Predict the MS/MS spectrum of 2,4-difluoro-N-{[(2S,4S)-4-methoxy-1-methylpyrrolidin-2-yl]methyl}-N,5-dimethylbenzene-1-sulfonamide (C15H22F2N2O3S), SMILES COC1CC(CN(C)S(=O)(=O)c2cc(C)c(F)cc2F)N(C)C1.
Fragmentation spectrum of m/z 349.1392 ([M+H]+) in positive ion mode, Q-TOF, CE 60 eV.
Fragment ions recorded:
Large [above 30% of base peak]: [82.0666 [C5H8N+] 96.0818 [C6H10N+] 127.0363 [C7H5F2+]]
Medium [5-30%]: [80.0508 81.0585 [C5H7N+] 84.0819 [C5H10N+] 94.0661 97.0772 [C5H9N2+] 100.0766 [C5H10NO+] 114.0923 [C6H12NO+] 115.0359 [C6H5F2+] 128.1079 [C7H14NO+] 143.0314]
Small [below 5%]: [79.0552 84.0453 [C4H6NO+] 88.0768 [C4H10NO+] 98.0610 [C5H8NO+] 113.0848 [C6H11NO+] 155.0427 190.9977 [C7H5F2O2S+]]
